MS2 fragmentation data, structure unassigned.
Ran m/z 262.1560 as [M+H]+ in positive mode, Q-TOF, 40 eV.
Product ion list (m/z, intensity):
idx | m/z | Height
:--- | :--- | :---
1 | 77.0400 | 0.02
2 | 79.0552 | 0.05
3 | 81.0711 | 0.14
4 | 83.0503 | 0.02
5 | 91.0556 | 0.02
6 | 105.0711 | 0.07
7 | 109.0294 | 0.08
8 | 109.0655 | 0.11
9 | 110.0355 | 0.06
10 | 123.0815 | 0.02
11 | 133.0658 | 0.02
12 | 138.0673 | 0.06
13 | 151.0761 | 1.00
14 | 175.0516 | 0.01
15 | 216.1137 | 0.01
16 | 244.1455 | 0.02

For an [M+H]+ ion, the uncharged species has mass 262.1560 - 1.0073 = 261.1487 Da.
Searched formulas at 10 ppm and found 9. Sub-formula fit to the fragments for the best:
C11H20FN3O3 -0.6 ppm, 100%
C7H19N9S +1.2 ppm, 89%
C14H19N3O2 +3.8 ppm, 100%
C9H20ClN7 +7.1 ppm, 84%
C7H16FN9O +9.7 ppm, 36%
Result: C14H19N3O2 (+3.8 ppm, RDBE 7). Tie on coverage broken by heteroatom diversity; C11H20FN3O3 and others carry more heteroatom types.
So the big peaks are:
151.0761 C9H11O2+, loss of C5H9N3
138.0673 C6H8N3O+, loss of C8H12O
110.0355 C4H4N3O+, loss of C10H16O
109.0655 C7H9O+, loss of C7H11N3O
109.0294 C6H5O2+, loss of C8H15N3
105.0711 C8H9+, loss of C6H11N3O2
81.0711 C6H9+, loss of C8H11N3O2
79.0552 C6H7+, loss of C8H13N3O2
Compound: N-(1-ethyl-1H-pyrazol-4-yl)-2-methyl-5-(propan-2-yl)furan-3-carboxamide. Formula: C14H19N3O2. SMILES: CCn1cc(NC(=O)c2cc(C(C)C)oc2C)cn1.
